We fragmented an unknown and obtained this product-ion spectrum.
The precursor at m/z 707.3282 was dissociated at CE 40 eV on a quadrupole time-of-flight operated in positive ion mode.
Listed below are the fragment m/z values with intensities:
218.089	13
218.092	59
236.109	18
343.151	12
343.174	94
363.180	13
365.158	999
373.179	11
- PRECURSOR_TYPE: [2M+Na]+
- What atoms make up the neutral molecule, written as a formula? C18H22N4O3
- Report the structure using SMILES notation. c1c(NC(=O)c2nnc3n2CCC(C(=O)OC)CC3)ccc(C)c1C
- Identity: methyl 3-[(3,4-dimethylphenyl)carbamoyl]-5H,6H,7H,8H,9H-[1,2,4]triazolo[4,3-a]azepine-7-carboxylate
